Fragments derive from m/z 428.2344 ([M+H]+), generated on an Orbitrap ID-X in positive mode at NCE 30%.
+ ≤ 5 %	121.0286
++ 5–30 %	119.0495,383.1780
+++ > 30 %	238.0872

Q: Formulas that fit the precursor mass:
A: C26H34ClNO2 (-1.6 ppm), C11H29F4N9O4 (-1.7 ppm), C18H36Cl2FN5O (-2.3 ppm), C27H29N3O2 (+2.7 ppm), C17H35F2N5OS2 (+4.7 ppm); 42 CHNOPSFCl formulas within 5 ppm
Q: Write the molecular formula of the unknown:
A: C27H29N3O2
Q: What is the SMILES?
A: Cc1ccccc1C(=O)Nc1ccc(C(=O)N2CCCC(N(C)C)c3ccccc32)cc1
Q: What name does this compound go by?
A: Mozavaptan
